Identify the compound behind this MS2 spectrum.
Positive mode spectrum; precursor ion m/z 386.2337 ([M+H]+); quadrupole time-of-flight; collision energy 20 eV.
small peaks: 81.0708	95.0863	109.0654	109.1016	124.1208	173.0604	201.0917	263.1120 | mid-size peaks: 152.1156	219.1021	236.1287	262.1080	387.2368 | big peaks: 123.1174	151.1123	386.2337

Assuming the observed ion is [M+H]+, M is 386.2337 - 1.0073 = 385.2264 Da.
A 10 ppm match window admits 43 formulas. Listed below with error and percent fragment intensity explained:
C23H31NO4 +2.9 ppm, 88%
C21H33F2NOS +3.5 ppm, 85%
C18H32ClN5O2 +5.1 ppm, 85%
C17H32N5O3P +5.6 ppm, 85%
The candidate C23H31NO4 wins on explained fragment intensity; error +2.9 ppm, RDBE 9.
Subformula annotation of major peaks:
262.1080 C14H16NO4+, loss of C9H16
236.1287 C13H18NO3+, loss of C10H14O
219.1021 C13H15O3+, loss of C10H17NO
201.0917 C13H13O2+, loss of C10H19NO2
151.1123 C10H15O+, loss of C13H17NO3
123.1174 C9H15+, loss of C14H17NO4
81.0708 C6H9+, loss of C17H23NO4
Give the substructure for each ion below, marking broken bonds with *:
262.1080 *C(=O)NCC1(c2ccc3c(c2)OCO3)CCOCC1
236.1287 *NCC1(c2ccc3c(c2)OCO3)CCOCC1
219.1021 *CC1(c2ccc3c(c2)OCO3)CCOCC1
151.1123 *C(=O)C1C(C=C(C)C)C1(C)C
It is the C23H31NO4 compound drawn as CC(C)=CC1C(C(=O)NCC2(c3ccc4c(c3)OCO4)CCOCC2)C1(C)C.
